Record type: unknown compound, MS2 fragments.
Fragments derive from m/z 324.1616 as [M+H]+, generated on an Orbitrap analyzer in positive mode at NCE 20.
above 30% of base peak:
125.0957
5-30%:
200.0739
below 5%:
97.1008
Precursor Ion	C17H26NO3S+
Fragments	200.0739 C9H14NO2S+; 125.0957 C8H13O+
Formula	C17H25NO3S
Rdbe	6
Smiles	CCc1c(C)sc(NC(=O)C2C(C)(C)C2(C)C)c1C(=O)OC
Name	methyl 4-ethyl-5-methyl-2-{[(2,2,3,3-tetramethylcyclopropyl)carbonyl]amino}-3-thiophenecarboxylate
